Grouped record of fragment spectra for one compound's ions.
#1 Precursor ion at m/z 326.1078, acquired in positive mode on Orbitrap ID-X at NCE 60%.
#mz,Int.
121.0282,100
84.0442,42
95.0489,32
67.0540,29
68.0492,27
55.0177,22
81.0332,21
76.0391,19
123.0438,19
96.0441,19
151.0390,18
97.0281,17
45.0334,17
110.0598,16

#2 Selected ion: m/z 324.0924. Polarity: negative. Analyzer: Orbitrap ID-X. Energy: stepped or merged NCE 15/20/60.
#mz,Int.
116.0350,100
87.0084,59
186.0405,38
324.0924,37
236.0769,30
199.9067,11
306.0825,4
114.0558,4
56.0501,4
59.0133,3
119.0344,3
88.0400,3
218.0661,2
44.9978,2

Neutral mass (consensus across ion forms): 325.1005 from 326.1078 as [M+H]+; 325.0997 from 324.0924 as [M-H]-
{"formula": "C11H19NO10", "fragments": "from the [M+H]+ precursor, 84.0442 C4H6NO+; 81.0332 C5H5O+; 76.0391 C2H6NO2+; 68.0492 C4H6N+; 55.0177 C3H3O+", "class": "Carbohydrates and carbohydrate conjugates", "np_class": "Carbohydrates / Aminosugars and aminoglycosides / Aminosugars", "smiles": "O=C(CO)NC1C(O)CC(O)(C(=O)O)OC1C(O)C(O)CO", "name": "3,5-Dideoxy-5-((Hydroxyacetyl)amino)-D-glycero-D-galacto-2-nonulosonic Acid"}
